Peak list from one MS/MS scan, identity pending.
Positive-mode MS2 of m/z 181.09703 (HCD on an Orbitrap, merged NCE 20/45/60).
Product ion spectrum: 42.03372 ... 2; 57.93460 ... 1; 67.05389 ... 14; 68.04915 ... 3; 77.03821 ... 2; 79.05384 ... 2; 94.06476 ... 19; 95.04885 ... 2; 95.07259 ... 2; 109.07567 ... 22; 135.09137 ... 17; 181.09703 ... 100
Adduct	[M+H]+
Neutral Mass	180.0899
Precursor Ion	C9H13N2O2+
Fragments	135.09137 C8H11N2+, 109.07567 C6H9N2+, 94.06476 C6H8N+, 67.05389 C5H7+
Formula	C9H12N2O2
Smiles	Cc1nc2c([nH]1)CC(C(=O)O)CC2
